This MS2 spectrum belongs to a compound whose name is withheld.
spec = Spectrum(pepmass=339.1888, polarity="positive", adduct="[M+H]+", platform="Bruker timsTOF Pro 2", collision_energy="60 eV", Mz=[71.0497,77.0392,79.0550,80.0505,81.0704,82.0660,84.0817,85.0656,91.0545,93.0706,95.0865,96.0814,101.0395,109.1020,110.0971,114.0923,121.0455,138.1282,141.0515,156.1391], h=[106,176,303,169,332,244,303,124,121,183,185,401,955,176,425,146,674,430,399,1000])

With [M+H]+ as the ion type, we get M = 339.1888 - 1.0073 = 338.1815.
Got 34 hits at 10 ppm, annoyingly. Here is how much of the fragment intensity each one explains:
C13H22N8O3 +0.1 ppm, 90%
C18H24F2N2O2 +2.8 ppm, 100%
C18H27FN2OS -3.8 ppm, 100%
C21H23FN2O +6.2 ppm, 94%
Rather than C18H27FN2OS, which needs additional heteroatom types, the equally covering C18H24F2N2O2 is selected (+2.8 ppm, RDBE 7).
Going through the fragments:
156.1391 C9H18NO+, loss of C9H7F2NO
141.0515 C8H7F2+, loss of C10H18N2O2
138.1282 C9H16N+, loss of C9H9F2NO2
110.0971 C7H12N+, loss of C11H13F2NO2
96.0814 C6H10N+, loss of C12H15F2NO2
84.0817 C5H10N+, loss of C13H15F2NO2; tetrahydropyridinium (piperidine type)
81.0704 C6H9+, loss of C12H16F2N2O2
Interpreted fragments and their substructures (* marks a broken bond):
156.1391 *N1CCC(C2CCCO2)CC1
141.0515 *CCc1cc(F)ccc1F
84.0817 *C1CCN(*)CC1
All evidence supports C18H24F2N2O2 with the connectivity O=C(NCCc1cc(F)ccc1F)N1CCC(C2CCCO2)CC1.
